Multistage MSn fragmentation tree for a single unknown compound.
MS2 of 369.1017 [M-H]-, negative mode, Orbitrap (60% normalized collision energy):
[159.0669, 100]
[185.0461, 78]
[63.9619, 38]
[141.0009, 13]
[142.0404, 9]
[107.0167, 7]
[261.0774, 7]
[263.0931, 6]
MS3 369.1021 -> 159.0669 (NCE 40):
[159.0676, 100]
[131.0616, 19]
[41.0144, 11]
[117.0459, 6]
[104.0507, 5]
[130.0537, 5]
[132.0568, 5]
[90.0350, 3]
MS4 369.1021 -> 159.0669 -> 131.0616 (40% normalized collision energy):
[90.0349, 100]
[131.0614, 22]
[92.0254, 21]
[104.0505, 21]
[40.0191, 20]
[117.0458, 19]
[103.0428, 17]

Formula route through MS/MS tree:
C18H17N4O3S- -(C10H10O3S)-> C8H7N4- -(N2)-> C8H7N2-
Formula: C18H18N4O3S
Smiles: CC(C)S(=O)(=O)c1ccccc1C(=O)Nc1cccc(-c2ncn[nH]2)c1
